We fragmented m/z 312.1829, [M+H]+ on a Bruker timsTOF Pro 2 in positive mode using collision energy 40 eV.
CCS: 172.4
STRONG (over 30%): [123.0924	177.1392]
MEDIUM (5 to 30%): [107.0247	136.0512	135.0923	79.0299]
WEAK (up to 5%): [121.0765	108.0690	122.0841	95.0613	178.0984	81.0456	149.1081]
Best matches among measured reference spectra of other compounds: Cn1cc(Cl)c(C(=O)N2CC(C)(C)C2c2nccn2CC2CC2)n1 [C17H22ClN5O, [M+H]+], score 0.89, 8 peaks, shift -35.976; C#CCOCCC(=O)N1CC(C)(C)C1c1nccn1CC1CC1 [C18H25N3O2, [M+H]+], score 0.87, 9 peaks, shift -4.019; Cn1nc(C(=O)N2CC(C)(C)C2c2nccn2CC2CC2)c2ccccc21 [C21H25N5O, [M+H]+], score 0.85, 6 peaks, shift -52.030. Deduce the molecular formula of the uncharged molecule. C17H21N5O. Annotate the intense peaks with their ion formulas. 177.1392 C11H17N2+; 123.0924 C7H11N2+; 107.0247 C5H3N2O+. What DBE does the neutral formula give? 10. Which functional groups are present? amide; imidazole. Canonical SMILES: c1ccc(C(=O)N2CC(C)(C)C2c2nccn2CC2CC2)nn1. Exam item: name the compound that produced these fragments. 3-{2-[1-(cyclopropylmethyl)-1H-imidazol-2-yl]-3,3-dimethylazetidine-1-carbonyl}pyridazine.
